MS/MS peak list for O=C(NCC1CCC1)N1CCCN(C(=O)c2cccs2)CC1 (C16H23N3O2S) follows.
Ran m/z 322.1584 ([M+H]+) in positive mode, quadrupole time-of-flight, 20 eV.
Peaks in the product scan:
dominant: 211.0909 [C10H15N2OS+] | intermediate: 110.9901 [C5H3OS+],168.0485 [C8H10NOS+],213.0869,322.1590 [C16H24N3O2S+] | minor: 237.0702 [C11H13N2O2S+]
CCS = 171.3
